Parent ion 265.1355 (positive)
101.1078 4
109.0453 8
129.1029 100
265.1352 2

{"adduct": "[M+H]+", "formula": "C14H17FN2O2", "smiles": "CN1CCC(N(C)C(=O)Cc2cccc(F)c2)C1=O", "instrument": "Bruker timsTOF Pro 2", "collision_energy": "20 eV", "ccs": "158.8"}
